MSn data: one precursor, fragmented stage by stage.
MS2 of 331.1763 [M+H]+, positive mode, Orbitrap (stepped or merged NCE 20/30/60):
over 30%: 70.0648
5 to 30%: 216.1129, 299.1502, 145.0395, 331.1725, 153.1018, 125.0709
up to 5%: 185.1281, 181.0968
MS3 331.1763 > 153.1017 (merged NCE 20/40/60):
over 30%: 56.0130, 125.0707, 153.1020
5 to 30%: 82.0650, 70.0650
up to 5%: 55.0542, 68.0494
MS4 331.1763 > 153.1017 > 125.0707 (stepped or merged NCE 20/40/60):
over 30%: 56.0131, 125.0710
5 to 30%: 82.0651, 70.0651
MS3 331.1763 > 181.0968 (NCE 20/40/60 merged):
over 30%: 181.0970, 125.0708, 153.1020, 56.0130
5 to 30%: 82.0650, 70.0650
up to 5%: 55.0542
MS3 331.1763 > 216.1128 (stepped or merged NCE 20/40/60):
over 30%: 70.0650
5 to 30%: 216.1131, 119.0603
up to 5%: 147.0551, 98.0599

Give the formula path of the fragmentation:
C17H23N4O3+ -(C9H10N2O2)-> C8H13N2O+ -(C2H4)-> C6H9N2O+
C17H23N4O3+ -(C5H9NO2)-> C12H14N3O+
- Provide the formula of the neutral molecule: C17H22N4O3
- SMILES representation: COCCCNC(=O)N1CCCC1c1nc(-c2ccccc2)no1
